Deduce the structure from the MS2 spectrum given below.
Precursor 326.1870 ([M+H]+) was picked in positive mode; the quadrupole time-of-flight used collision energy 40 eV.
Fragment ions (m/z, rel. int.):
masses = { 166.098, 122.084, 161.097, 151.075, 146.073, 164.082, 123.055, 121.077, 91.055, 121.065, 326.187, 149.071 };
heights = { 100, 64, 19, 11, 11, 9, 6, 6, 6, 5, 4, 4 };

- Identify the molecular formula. C19H23N3O2
- What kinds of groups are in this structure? amide; methoxy; aniline nitrogen; benzene ring; pyridine
- Suggested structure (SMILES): c1cc(C(=O)NC(c2ccc(OC)cc2)C2CC2)cc(N(C)C)n1
- Name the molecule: N-[cyclopropyl(4-methoxyphenyl)methyl]-2-(dimethylamino)pyridine-4-carboxamide
